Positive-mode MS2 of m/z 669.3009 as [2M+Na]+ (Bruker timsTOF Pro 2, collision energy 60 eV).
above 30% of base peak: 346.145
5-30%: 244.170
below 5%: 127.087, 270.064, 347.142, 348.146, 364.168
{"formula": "C17H25NO3S", "precursor_ion": "C34H50N2NaO6S2+", "fragments": "346.145 C17H25NNaO3S+, 244.170 C16H22NO+", "groups": "amide, sulfone, benzene ring, pyrrolidine", "smiles": "CC(CS(C)(=O)=O)C(=O)N1CCC(Cc2ccccc2)C1C"}
